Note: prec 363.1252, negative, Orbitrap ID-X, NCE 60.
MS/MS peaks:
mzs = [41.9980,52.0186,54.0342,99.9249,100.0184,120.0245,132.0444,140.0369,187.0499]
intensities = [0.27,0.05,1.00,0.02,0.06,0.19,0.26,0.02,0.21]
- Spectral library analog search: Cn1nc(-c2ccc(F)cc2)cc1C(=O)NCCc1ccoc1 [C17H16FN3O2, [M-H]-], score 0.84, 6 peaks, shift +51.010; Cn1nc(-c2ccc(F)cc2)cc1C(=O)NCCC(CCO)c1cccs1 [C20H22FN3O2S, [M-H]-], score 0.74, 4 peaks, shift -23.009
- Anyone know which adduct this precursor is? [M-H]-
- Formula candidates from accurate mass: C19H21FO6 (+0.7 ppm), C13H27Cl2FN2O4 (-2.0 ppm), C20H17FN4O2 (-3.0 ppm), C13H22FN4O5P (+3.5 ppm), C22H20O5 (+3.9 ppm); 55 CHNOPSFCl formulas within 5 ppm
- what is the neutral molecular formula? C20H17FN4O2
- Which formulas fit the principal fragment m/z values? 187.0499 C10H7N2O2-; 132.0444 C8H6NO-; 100.0184 C7H2N-; 54.0342 C3H4N-; 41.9980 CNO-
- What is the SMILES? c1cc(F)ccc1-c1cc(C(=O)Nc2ccc3c(c2)C(=O)NCC3)n(C)n1
